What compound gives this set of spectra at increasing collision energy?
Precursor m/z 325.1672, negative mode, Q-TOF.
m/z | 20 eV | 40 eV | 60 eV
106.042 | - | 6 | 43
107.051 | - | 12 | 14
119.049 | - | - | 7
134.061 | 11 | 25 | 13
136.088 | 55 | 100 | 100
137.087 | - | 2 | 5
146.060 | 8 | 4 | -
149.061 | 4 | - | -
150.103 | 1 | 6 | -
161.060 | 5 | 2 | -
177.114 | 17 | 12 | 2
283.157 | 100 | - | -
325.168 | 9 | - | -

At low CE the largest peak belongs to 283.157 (C16H19N4O-); by high CE, 136.088 (C7H10N3-) is largest.
Adduct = [M-H]-
Fragments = 283.157 C16H19N4O-, 177.114 C9H13N4-, 136.088 C7H10N3-, 134.061 C8H8NO-, 107.051 C7H7O-, 106.042 C5H4N3-
Formula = C18H22N4O2
Smiles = CC(C)c1nccc(NCCN2Cc3ccccc3OCC2=O)n1
